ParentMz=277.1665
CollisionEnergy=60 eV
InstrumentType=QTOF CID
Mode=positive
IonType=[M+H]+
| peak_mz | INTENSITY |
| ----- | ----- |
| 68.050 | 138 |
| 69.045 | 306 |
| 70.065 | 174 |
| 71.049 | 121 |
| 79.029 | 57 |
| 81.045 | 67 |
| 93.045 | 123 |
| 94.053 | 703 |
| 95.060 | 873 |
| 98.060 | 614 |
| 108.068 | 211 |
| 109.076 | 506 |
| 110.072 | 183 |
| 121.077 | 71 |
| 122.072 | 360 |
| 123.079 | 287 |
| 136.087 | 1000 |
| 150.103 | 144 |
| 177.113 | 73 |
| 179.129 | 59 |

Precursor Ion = C14H21N4O2+
Formula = C14H20N4O2
Groups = amide, piperazine, pyrimidine
Name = 2-methyl-4-{4-[(2S)-oxolane-2-carbonyl]piperazin-1-yl}pyrimidine
Smiles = Cc1nccc(N2CCN(C(=O)C3CCCO3)CC2)n1
